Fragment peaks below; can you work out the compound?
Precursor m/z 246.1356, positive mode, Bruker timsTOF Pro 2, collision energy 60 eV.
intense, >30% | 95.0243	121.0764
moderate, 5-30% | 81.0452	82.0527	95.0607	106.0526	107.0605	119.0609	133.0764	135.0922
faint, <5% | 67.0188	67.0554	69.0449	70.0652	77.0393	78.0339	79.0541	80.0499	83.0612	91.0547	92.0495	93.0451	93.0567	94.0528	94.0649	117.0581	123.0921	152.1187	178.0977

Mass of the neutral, [M+H]+ basis: 246.1356 - 1.0073 = 245.1283 Da
8 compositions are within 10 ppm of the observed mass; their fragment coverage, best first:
C12H15N5O +2.7 ppm, 100%
C9H16FN5O2 -2.0 ppm, 86%
C10H20N3O2P -4.0 ppm, 86%
C11H20ClN3O -4.8 ppm, 23%
C6H17F2N5O3 -6.6 ppm, 22%
On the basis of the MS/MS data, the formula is C12H15N5O (+2.7 ppm; 8 rings and double bonds).
MS2 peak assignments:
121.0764 C7H9N2+, loss of C5H7N3O
119.0609 C7H7N2+, loss of C5H9N3O
95.0243 C4H3N2O+, loss of C8H13N3
82.0527 C4H6N2+, loss of C8H10N3O
81.0452 C4H5N2+, loss of C8H11N3O
Substructure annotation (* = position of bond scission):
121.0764 *C1CCc2nccn2C1
119.0609 *C1CCc2nccn2C1
95.0243 *C(=O)c1cc[nH]n1
Here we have N-({5H,6H,7H,8H-imidazo[1,2-a]pyridin-6-yl}methyl)-1H-pyrazole-3-carboxamide, C12H15N5O, whose SMILES is O=C(NCC1CCc2nccn2C1)c1cc[nH]n1.
